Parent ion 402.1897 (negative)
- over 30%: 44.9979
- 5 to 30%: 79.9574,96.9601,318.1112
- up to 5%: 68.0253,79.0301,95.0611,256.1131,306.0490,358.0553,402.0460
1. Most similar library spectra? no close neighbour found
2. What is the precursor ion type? [M+HCOO]-
3. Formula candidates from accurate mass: C19H26F3NO2 (-0.2 ppm), C17H23N7O2 (+0.5 ppm), C14H32FN3O2S2 (-1.4 ppm), C12H26F3N7S (-2.1 ppm); 21 CHNOPSFCl formulas within 5 ppm
4. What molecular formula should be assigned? C17H23N7O2
5. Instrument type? Orbitrap ID-X, MSn scans merged into one pseudo-MS2
6. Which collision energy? merged NCE 15/20/40/60
